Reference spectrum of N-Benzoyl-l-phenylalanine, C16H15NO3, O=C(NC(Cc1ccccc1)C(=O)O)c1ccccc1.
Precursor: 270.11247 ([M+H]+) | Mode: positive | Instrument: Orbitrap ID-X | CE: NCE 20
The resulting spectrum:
224.10716 12 C15H14NO+
120.08040 29 C8H10N+
105.03306 100 C7H5O+
